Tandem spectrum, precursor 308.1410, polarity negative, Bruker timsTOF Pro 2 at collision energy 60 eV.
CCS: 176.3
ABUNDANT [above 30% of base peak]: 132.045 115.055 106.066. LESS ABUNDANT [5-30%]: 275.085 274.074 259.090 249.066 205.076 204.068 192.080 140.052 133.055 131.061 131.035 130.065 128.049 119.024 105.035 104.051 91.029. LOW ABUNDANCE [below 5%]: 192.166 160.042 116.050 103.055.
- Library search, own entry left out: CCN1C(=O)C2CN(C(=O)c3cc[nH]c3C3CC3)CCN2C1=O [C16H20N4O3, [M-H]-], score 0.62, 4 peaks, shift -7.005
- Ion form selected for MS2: [M-H]-
- Formula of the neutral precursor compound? C18H19N3O2
- What's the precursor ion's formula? C18H18N3O2-
- Annotated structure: NC(=O)C1c2ccccc2CCN1C(=O)c1cc[nH]c1C1CC1
- Known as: 2-(2-cyclopropyl-1H-pyrrole-3-carbonyl)-1,2,3,4-tetrahydroisoquinoline-1-carboxamide
